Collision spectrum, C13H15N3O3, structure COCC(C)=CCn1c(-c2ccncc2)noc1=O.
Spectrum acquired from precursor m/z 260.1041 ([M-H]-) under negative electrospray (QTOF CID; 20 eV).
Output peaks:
LARGE: 162.0312 [C7H4N3O2-]
MEDIUM: 260.1050 [C13H14N3O3-] / 228.0781 [C12H10N3O2-] / 229.0861 [C12H11N3O2-]
Collision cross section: 171.2
